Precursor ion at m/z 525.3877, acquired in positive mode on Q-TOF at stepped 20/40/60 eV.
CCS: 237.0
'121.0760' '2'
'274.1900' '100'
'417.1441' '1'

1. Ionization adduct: [2M+Na]+
2. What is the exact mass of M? 251.1998
3. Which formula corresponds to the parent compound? C14H25N3O
4. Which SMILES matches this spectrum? CCCCC(CC)CC(=O)Nc1c(C)n[nH]c1C
5. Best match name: N-(3,5-dimethyl-1H-pyrazol-4-yl)-3-ethylheptanamide
